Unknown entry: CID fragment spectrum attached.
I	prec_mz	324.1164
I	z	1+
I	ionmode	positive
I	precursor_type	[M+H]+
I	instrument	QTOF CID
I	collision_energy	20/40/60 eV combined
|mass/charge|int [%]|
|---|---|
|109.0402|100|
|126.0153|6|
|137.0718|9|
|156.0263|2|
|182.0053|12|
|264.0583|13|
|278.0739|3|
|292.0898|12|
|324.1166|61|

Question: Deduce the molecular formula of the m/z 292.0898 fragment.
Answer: C14H12F2N3O2+
Question: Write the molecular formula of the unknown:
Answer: C15H15F2N3O3
Question: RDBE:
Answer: 9
Question: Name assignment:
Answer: methyl 2-(1-ethyl-3-methyl-1H-pyrazole-5-amido)-4,5-difluorobenzoate
Question: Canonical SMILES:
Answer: CCn1nc(C)cc1C(=O)Nc1cc(F)c(F)cc1C(=O)OC
